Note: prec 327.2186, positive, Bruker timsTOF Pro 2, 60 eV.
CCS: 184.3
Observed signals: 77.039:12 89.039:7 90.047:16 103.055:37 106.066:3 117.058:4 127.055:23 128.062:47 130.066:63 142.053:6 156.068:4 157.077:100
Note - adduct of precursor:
[M+H]+
Give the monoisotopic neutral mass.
326.2107
What's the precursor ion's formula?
C19H27N4O+
For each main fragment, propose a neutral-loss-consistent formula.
157.077 C10H9N2+, 130.066 C9H8N+, 128.062 C10H8+, 127.055 C10H7+, 103.055 C8H7+
What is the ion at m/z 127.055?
C10H7+
Product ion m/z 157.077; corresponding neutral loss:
C9H18N2O
Which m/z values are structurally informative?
77.039 = phenyl
Formula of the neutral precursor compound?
C19H26N4O
RDB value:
9
Q: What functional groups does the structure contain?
tertiary amine; benzene ring; morpholine; pyrrolidine; pyrazole
Deduced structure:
CC1C(N2CCOCC2)CCN1Cc1ccc(-n2cccn2)cc1
